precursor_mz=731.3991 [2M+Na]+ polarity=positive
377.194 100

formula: C20H26N4O2
rdbe: 10
instrument: Bruker timsTOF Pro 2
collision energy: 40 eV
ccs: 273.4
